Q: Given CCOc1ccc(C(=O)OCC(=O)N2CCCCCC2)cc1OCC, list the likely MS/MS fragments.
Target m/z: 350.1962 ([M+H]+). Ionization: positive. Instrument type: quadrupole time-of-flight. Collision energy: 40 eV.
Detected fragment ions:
strong (>30%): 193.0869 [C11H13O3+] 165.0555 [C9H9O3+] 137.0241 [C7H5O3+]
medium (5-30%): 109.0290 [C6H5O2+]
weak (<5%): 81.0337 [C5H5O+]
Collision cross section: 192.8
